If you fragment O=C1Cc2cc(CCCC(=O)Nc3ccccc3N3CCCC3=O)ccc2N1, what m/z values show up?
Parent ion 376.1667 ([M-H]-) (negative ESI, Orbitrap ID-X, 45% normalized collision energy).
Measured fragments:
157.0774: 1000 = C10H9N2-
175.0881: 227 = C10H11N2O-
158.0614: 219 = C10H8NO-
200.0722: 182 = C12H10NO2-
146.0614: 90 = C9H8NO-
218.0830: 83
155.0615: 74 = C10H7N2-
133.0410: 68 = C7H5N2O-
131.0618: 43 = C8H7N2-
173.0724: 33 = C10H9N2O-
376.1692: 28 = C22H22N3O3-
117.0461: 28 = C7H5N2-
